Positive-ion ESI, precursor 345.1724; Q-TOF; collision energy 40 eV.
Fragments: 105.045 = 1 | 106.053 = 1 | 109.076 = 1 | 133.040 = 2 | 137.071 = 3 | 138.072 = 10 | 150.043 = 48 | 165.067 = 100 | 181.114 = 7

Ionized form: [M+H]+. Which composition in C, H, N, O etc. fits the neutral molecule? C18H21FN4O2. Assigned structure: COc1ncc(C)cc1NC(=O)N1CCN(c2ccccc2F)CC1.
